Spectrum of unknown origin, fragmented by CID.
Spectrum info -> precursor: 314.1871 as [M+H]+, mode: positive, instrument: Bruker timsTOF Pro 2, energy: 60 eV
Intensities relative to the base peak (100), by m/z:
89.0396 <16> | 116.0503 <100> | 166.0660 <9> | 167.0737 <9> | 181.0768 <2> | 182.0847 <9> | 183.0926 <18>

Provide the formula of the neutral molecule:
C18H23N3O2
Structure, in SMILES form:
COC1CC(C(=O)N2CCCC2)N(Cc2ccccc2C#N)C1
Proper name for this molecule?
2-{[(2S,4S)-4-methoxy-2-(pyrrolidine-1-carbonyl)pyrrolidin-1-yl]methyl}benzonitrile
